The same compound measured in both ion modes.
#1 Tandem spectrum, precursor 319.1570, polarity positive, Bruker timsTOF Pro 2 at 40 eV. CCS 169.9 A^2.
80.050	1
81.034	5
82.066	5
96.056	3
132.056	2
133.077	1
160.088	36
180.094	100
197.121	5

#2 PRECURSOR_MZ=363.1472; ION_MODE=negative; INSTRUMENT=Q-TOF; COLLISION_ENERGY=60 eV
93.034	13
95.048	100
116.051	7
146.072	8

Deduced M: 318.1497 from 319.1570 as [M+H]+; 318.1490 from 363.1472 as [M+HCOO]-.
Formula	C16H19FN4O2
Fragments	from the [M+HCOO]- precursor, 146.072 C8H8N3-, 116.051 C8H6N-, 95.048 C6H7O-, 93.034 C6H5O-
Smiles	O=C(CCc1ccco1)NCC1CC(F)CN1c1cccnn1
